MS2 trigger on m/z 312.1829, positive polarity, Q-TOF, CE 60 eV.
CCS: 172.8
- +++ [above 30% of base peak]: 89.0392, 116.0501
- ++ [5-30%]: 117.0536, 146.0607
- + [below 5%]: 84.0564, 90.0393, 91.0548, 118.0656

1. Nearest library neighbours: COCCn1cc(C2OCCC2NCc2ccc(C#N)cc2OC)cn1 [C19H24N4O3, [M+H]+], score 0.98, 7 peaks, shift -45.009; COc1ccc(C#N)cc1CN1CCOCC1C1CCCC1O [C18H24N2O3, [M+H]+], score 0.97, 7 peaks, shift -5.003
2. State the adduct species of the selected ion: [M+H]+
3. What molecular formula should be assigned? C17H21N5O
4. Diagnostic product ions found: 91.0548 = benzyl/tropylium
5. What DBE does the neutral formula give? 10
6. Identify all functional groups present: methoxy; tertiary amine; nitrile; benzene ring; piperidine
7. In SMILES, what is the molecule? COc1ccc(C#N)cc1CN1CCCCC1c1n[nH]c(C)n1
8. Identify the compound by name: 4-methoxy-3-{[2-(5-methyl-1H-1,2,4-triazol-3-yl)piperidin-1-yl]methyl}benzonitrile
